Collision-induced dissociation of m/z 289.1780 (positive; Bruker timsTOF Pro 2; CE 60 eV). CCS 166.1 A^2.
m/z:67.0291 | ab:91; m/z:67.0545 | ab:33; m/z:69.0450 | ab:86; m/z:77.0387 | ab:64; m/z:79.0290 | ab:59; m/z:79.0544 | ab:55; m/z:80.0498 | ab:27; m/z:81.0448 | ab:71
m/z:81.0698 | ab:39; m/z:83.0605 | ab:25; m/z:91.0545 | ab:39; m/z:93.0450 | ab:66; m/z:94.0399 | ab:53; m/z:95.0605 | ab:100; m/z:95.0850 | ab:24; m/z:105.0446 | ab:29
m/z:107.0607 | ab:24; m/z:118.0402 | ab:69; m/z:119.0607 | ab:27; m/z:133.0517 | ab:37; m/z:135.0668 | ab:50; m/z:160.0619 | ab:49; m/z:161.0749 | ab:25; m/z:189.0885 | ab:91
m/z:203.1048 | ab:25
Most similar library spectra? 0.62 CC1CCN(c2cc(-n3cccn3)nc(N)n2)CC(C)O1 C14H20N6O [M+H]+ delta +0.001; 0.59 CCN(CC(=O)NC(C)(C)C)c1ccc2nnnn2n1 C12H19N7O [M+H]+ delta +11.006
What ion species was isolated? [M+H]+
Possible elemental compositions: C11H21FN6O2 (-1.0 ppm), C13H24F4O2 (-1.8 ppm), C14H20N6O (+3.0 ppm), C8H22F2N6O3 (-4.9 ppm), C11H24N6OS (-8.7 ppm); 15 CHNOPSFCl formulas within 10 ppm
Elemental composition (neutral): C14H20N6O
Major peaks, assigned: 189.0885 C8H9N6+; 69.0450 C3H5N2+; 67.0291 C3H3N2+
Detected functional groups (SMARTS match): alcohol, pyrazole, pyrimidine
Candidate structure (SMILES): Nc1nc(N2CCCCC(CO)C2)cc(-n2cccn2)n1
